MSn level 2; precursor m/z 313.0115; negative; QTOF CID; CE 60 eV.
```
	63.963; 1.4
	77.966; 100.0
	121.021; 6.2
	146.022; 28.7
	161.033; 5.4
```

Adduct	[M-H]-
Formula	C9H9F3N2O5S
Precursor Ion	C9H8F3N2O5S-
Fragments	146.022 C6H3F3N-, 77.966 NO2S-
Name	(2S)-2-hydroxy-3-[2-(trifluoromethyl)pyridine-3-sulfonamido]propanoic acid
Smiles	O=C(O)C(O)CNS(=O)(=O)c1cccnc1C(F)(F)F
